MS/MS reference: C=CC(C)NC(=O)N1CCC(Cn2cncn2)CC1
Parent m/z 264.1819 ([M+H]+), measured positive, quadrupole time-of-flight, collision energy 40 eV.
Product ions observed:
+++ [30-100%]: 98.0970 [C6H12N+]. ++ [5-30%]: 79.0551 [C6H7+],81.0708 [C6H9+],193.1091 [C9H13N4O+]. + [0-5%]: 70.0409 [C2H4N3+],82.0658 [C5H8N+],106.0659 [C7H8N+],124.0764 [C7H10NO+].
